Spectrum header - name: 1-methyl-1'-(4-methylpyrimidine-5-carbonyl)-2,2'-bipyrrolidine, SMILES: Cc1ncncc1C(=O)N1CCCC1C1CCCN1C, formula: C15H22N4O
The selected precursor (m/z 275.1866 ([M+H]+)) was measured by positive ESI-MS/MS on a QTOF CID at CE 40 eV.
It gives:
DOMINANT: 121.0404. INTERMEDIATE: 275.1875 / 84.0811 / 93.0453 / 79.0548 / 232.1452 / 138.1287 / 124.1128 / 95.0861 / 110.0971 / 96.0815 / 136.1134.
